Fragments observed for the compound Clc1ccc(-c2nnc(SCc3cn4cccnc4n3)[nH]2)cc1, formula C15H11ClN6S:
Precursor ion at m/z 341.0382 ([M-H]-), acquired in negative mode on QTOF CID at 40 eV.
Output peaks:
strong (>30%): 180.9756 208.9824
medium (5-30%): 178.0178
Collision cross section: 181.3
